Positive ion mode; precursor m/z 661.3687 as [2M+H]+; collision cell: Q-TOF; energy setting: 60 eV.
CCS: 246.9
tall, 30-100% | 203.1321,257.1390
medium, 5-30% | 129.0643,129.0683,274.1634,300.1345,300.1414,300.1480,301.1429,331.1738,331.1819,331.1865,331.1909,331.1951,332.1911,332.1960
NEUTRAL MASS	330.1804
PRECURSOR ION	C32H45N12O4+
FRAGMENTS	331.1865 C16H23N6O2+, 257.1390 C14H17N4O+
FORMULA	C16H22N6O2
RDBE	9
GROUPS	aniline nitrogen, urea, pyridine, piperidine
SMILES	CNC(=O)NCCc1nc(-c2ccc(N3CCCCC3)nc2)no1
NAME	3-methyl-1-(2-{3-[6-(piperidin-1-yl)pyridin-3-yl]-1,2,4-oxadiazol-5-yl}ethyl)urea
